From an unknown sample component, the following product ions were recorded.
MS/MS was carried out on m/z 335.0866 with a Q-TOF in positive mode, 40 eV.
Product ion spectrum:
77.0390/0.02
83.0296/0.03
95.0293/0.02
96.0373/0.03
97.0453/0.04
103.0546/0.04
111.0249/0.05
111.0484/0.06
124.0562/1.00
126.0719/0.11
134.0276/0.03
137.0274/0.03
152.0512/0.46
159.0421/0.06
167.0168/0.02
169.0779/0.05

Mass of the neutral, [M+H]+ basis: 335.0866 - 1.0073 = 334.0793 Da
Taking C16H15FN2O3S from the 99 candidates at 10 ppm (+1.7 ppm error, RDBE 10).
How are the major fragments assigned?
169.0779 C8H10FN2O+, loss of C8H6O2S
152.0512 C8H7FNO+, loss of C8H9NO2S
126.0719 C7H9FN+, loss of C9H7NO3S
124.0562 C7H7FN+, loss of C9H9NO3S
103.0546 C8H7+, loss of C8H9FN2O3S
97.0453 C6H6F+, loss of C10H10N2O3S
96.0373 C6H5F+, loss of C10H11N2O3S
The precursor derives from 3-(1,1-dioxo-2,3-dihydro-1lambda6-benzothiophen-3-yl)-1-(4-fluorophenyl)-1-methylurea (C16H15FN2O3S), SMILES c1cc(F)ccc1N(C)C(=O)NC1CS(=O)(=O)c2ccccc21.
